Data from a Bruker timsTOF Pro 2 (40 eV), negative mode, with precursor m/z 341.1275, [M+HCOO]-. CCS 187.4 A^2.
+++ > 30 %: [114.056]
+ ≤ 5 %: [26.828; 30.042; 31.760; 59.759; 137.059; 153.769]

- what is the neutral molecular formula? C15H21ClN2O2
- Looking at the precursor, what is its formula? C16H22ClN2O4-
- Determine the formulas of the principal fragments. 114.056 C5H8NO2-
- Functional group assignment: alcohol, urea, benzene ring, aryl chloride
- Best-matching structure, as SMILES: CCC(CO)NC(=O)NC1CC(c2ccc(Cl)cc2)C1
- What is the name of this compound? 3-[(2R)-1-hydroxybutan-2-yl]-1-[(1r,3r)-3-(4-chlorophenyl)cyclobutyl]urea
